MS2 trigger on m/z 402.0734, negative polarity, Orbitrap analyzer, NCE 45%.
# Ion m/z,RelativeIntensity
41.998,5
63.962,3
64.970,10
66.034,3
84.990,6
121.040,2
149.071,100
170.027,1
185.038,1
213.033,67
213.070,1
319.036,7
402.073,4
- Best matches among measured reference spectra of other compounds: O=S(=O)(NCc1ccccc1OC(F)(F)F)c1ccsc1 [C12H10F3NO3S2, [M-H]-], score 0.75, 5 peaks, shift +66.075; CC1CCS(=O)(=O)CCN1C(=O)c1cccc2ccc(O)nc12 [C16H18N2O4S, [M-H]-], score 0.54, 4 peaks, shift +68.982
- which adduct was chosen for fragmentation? [M-H]-
- What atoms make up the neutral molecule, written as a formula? C16H16F3N3O4S
- Assign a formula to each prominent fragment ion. 213.033 C8H9N2O3S-, 84.990 CF3O-, 66.034 C4H4N-, 64.970 HO2S-, 41.998 CNO-
- Diagnostic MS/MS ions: 41.998 = cyanate
- Functional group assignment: lactam, sulfonamide, benzene ring, trifluoromethyl
- Structure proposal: O=C1NCCCn2cc(S(=O)(=O)NCc3ccc(OC(F)(F)F)cc3)cc21
- Compound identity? 1-OXO-N-{[4-(TRIFLUOROMETHOXY)PHENYL]METHYL}-1H,2H,3H,4H,5H-PYRROLO[1,2-A][1,4]DIAZEPINE-8-SULFONAMIDE
